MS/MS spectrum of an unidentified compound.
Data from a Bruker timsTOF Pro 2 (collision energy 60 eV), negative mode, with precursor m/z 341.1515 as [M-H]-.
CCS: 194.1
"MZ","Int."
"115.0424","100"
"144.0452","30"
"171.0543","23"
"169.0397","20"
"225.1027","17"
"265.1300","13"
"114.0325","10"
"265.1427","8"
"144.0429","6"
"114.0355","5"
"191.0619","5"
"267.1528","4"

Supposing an [M-H]- ion, M works out to 341.1515 + 1.0073 = 342.1588 Da.
For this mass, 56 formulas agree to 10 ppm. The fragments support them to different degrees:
C12H19F5N6 -1.1 ppm, 94%
C20H18N6 -1.5 ppm, 89%
C19H22N2O4 +2.4 ppm, 100%
C17H19FN6O -4.9 ppm, 90%
C13H23N6O3P +5.4 ppm, 98%
Fragment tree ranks C19H22N2O4 first (+2.4 ppm, RDBE 10).
Here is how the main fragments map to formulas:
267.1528 C17H19N2O-, loss of C2H2O3
225.1027 C14H13N2O-, loss of C5H8O3
191.0619 C13H7N2-, loss of C6H14O4
169.0397 C10H5N2O-, loss of C9H16O3
144.0452 C9H6NO-, loss of C10H15NO3
115.0424 C8H5N-, loss of C11H16NO4
114.0355 C8H4N-, loss of C11H17NO4
114.0325 C5H6O3-, loss of C14H15N2O
Pieces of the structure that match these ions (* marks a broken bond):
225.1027 *C1CCN(C(=O)c2ccc3[nH]ccc3c2)CC1
144.0452 *C(=O)c1ccc2[nH]ccc2c1
115.0424 *c1ccc2[nH]ccc2c1
114.0355 *c1ccc2[nH]ccc2c1
Annotation: O=C(O)C1CCOC1C1CCN(C(=O)c2ccc3[nH]ccc3c2)CC1, C19H22N2O4
